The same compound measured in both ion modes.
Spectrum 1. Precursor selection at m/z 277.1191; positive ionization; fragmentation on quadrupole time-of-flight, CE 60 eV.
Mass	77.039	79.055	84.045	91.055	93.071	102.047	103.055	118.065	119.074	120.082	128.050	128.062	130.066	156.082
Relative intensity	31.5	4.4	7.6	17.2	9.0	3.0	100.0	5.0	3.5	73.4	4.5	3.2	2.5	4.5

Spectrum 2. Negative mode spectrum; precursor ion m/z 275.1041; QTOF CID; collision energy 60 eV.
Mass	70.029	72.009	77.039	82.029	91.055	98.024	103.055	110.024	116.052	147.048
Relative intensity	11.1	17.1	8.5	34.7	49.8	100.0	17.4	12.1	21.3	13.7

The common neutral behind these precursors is 276.1118 from 277.1191 as [M+H]+; 276.1114 from 275.1041 as [M-H]-.
Chemical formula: C14H16N2O4
Which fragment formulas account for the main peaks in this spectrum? from the [M+H]+ precursor, 120.082 C8H10N+; 103.055 C8H7+; 93.071 C7H9+; 91.055 C7H7+; 77.039 C6H5+
Q: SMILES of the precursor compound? O=C1CC(C(=O)NC(Cc2ccccc2)C(=O)O)CN1
Name: (2R)-2-[(5-oxopyrrolidin-3-yl)formamido]-3-phenylpropanoic acid
